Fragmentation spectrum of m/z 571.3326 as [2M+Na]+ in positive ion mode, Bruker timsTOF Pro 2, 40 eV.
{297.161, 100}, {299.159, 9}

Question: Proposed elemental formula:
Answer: C13H26N2O2S
